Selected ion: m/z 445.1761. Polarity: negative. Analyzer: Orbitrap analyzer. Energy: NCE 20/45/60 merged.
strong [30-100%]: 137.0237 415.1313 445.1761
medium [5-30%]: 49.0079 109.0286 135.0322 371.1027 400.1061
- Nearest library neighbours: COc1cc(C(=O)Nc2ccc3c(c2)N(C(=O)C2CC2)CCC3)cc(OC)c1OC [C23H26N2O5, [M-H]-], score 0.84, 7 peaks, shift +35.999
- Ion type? [M-H]-
- exact_mass_neutral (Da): 446.1842
- Suggest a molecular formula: C26H26N2O5
- What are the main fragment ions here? 400.1061 C23H16N2O5-; 371.1027 C22H15N2O4-
- Rings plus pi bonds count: 15
- Structural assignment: COc1cc(C(=O)Nc2ccc3c(c2)CCCN3C(=O)c2ccccc2)cc(OC)c1OC
